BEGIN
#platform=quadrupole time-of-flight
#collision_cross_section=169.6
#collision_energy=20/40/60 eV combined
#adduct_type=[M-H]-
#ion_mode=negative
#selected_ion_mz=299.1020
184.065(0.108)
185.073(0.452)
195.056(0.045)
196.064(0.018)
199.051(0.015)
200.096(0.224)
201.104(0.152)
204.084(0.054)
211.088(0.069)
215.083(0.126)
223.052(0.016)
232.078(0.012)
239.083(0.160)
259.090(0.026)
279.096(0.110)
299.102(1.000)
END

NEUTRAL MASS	300.1086
FRAGMENTS	239.083 C14H11N2O2-, 201.104 C12H13N2O-, 185.073 C11H9N2O-
FORMULA	C14H15F3N2O2
SMILES	CC(C)c1ccc2nc(COCC(F)(F)F)[nH]c(=O)c2c1
